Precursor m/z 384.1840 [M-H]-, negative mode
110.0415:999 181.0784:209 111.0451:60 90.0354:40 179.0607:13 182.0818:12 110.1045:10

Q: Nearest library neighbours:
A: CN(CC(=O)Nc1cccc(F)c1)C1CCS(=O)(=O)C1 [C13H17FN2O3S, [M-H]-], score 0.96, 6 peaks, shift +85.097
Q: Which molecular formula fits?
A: C20H24FN5O2
Q: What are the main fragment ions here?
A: 181.0784 C9H10FN2O-, 110.0415 C6H5FN-, 90.0354 C6H4N-
Q: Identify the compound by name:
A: 3-[1-(2-cyanoethyl)-3,5-dimethyl-1H-pyrazol-4-yl]-N-{[(3-fluorophenyl)carbamoyl]methyl}-N-methylpropanamide
Q: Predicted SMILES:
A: Cc1nn(CCC#N)c(C)c1CCC(=O)N(C)CC(=O)Nc1cccc(F)c1
Q: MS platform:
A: Bruker timsTOF Pro 2
Q: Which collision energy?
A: 60 eV
Q: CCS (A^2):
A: 187.1
